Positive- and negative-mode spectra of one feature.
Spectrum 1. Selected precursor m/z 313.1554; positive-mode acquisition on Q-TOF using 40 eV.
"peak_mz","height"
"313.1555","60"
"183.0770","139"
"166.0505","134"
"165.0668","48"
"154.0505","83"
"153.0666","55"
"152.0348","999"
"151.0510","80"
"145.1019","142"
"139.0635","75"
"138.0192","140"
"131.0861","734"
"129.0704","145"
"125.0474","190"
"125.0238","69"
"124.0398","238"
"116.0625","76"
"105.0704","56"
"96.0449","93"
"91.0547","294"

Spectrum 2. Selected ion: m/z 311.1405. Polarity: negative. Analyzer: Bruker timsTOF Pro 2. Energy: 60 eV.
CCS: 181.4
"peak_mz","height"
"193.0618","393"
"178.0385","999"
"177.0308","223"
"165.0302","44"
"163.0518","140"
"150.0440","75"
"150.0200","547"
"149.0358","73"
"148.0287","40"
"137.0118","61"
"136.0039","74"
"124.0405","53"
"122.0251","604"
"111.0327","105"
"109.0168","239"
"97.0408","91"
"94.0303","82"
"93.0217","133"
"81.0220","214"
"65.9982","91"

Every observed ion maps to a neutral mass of 312.1481 from 313.1554 as [M+H]+; 312.1478 from 311.1405 as [M-H]-.
- Suggest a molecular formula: C18H20N2O3
- Identify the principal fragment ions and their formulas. from the [M+H]+ precursor, 152.0348 C7H6NO3+; 131.0861 C10H11+; 125.0474 C6H7NO2+; 124.0398 C6H6NO2+; 91.0547 C7H7+
- Proposed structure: c1(OC)cc(=O)[nH]cc1C(=O)N(C)CC1CCc2ccccc21
